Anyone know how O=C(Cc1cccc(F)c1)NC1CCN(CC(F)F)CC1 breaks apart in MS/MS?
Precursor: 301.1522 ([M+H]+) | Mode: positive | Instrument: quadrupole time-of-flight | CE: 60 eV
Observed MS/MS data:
- big peaks, over 30%: 109.0452 [C7H6F+]
- mid-size peaks, 5 to 30%: 65.0201 [C2H3F2+]; 74.0406 [C3H5FN+]; 82.0651 [C5H8N+]; 83.0295 [C5H4F+]; 92.0309 [C3H4F2N+]; 94.0468 [C3H6F2N+]; 120.0623 [C5H8F2N+]; 148.0935 [C7H12F2N+]
- small peaks, up to 5%: 146.0785 [C7H10F2N+]
Collision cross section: 167.7
